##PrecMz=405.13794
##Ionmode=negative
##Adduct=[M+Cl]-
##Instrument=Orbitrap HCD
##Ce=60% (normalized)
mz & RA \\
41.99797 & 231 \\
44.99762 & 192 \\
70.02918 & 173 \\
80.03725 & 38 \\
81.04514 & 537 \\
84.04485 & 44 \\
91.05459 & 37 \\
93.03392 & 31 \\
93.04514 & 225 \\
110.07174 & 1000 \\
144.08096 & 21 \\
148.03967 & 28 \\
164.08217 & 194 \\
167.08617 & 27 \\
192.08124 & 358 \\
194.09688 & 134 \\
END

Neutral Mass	370.1681
Formula	C24H22N2O2
Fragments	194.09688 C14H12N-, 192.08124 C14H10N-, 93.03392 C6H5O-, 41.99797 CNO-
